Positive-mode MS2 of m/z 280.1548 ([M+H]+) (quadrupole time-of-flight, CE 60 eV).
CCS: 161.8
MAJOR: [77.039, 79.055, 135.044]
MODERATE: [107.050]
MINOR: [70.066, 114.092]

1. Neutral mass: 279.1471
2. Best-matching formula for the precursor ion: C15H22NO4+
3. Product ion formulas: 135.044 C8H7O2+, 79.055 C6H7+, 77.039 C6H5+
4. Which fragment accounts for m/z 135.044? C8H7O2+
5. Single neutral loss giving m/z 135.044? C7H15NO2
6. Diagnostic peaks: 77.039 = phenyl
7. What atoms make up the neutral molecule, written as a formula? C15H21NO4
8. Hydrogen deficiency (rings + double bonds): 6
9. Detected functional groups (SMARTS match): amide; phenol; methoxy; benzene ring; morpholine
10. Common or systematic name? 2-[2-(methoxymethyl)-6-methylmorpholine-4-carbonyl]-6-methylphenol
11. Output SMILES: COCC1CN(C(=O)c2cccc(C)c2O)CC(C)O1
